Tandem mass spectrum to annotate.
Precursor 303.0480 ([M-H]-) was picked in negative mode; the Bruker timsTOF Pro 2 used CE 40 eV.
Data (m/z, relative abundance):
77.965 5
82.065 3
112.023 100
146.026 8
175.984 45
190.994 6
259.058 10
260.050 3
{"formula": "C11H16N2O4S2", "smiles": "CCc1ncc(S(=O)(=O)N2CC(C)C(C(=O)O)C2)s1"}
